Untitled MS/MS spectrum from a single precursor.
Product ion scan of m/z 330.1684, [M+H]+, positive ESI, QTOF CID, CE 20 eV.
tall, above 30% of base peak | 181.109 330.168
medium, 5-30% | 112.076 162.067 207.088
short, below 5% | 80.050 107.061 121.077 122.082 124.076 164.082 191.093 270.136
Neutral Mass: 329.1600
Precursor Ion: C15H20N7O2+
Fragments: 181.109 C8H13N4O+; 162.067 C8H8N3O+; 112.076 C6H10NO+
Formula: C15H19N7O2
Rdbe: 10
Groups: methoxy, tertiary amine, pyrrolidine, pyrazole
Smiles: COC1CN(Cc2cc(-c3cnn(C)c3)no2)CC1c1c[nH]nn1
